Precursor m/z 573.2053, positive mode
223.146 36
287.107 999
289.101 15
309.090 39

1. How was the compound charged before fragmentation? [2M+H]+
2. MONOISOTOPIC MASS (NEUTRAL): 286.0987
3. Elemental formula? C12H18N2O4S
4. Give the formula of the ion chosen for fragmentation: C24H37N4O8S2+
5. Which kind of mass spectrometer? Bruker timsTOF Pro 2
6. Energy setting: 20 eV
7. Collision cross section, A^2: 209.0
